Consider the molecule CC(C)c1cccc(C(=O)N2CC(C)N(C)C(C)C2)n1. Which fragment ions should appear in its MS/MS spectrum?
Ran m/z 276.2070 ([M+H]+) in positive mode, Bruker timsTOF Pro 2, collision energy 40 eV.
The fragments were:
>30%:
93.0704 [C7H9+] 120.0812 [C8H10N+] 219.1497 [C13H19N2O+] 258.1968 [C16H24N3+]
5-30%:
77.0392 91.0548 [C7H7+] 228.1502 [C14H18N3+] 242.1656 [C15H20N3+]
